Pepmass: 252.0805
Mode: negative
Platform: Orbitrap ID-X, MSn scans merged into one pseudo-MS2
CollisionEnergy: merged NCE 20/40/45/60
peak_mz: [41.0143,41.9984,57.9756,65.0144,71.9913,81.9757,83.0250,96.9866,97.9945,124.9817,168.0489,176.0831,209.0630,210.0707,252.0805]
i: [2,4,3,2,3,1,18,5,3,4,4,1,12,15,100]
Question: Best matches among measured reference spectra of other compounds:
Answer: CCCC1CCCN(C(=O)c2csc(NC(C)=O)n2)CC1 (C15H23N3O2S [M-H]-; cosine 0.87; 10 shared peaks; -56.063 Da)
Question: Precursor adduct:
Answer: [M-H]-
Question: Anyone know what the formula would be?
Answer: C11H15N3O2S
Question: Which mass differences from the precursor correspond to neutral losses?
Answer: C2H2O (ketene) to 210.0707
Question: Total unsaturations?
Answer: 6
Question: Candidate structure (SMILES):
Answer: CC(=O)Nc1nc(C(=O)N2CCCCC2)cs1
